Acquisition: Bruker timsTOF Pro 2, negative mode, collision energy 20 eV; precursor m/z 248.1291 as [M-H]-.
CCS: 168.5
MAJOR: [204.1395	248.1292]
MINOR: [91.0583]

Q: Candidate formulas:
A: C14H19NO3 (-0.5 ppm), C9H20ClN5O (+3.0 ppm), C7H19N7OS (-3.2 ppm), C11H20FNO4 (-5.1 ppm); 8 CHNOPSFCl formulas within 10 ppm
Q: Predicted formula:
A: C14H19NO3
Q: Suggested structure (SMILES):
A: CC1CN(Cc2cccc(C(=O)O)c2)CCCO1
